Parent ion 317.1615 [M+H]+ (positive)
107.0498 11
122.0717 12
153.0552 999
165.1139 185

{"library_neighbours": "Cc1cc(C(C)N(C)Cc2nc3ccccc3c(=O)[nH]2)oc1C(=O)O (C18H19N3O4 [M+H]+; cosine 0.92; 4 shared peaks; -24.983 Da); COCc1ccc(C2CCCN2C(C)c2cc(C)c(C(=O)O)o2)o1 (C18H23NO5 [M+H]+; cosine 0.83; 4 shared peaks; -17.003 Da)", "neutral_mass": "316.1535", "candidate_formulas": "C11H23F3N4OS (-0.8 ppm), C13H21FN4O4 (-1.5 ppm), C16H20N4O3 (+2.2 ppm), C13H24ClF3N2O (+4.1 ppm); 36 CHNOPSFCl formulas within 10 ppm", "formula": "C16H20N4O3", "fragments": "165.1139 C8H13N4+, 153.0552 C8H9O3+", "smiles": "Cc1cc(C(C)N2CCN(c3cnccn3)CC2)oc1C(=O)O", "instrument": "Bruker timsTOF Pro 2", "collision_energy": "20 eV", "ccs": "173.1"}
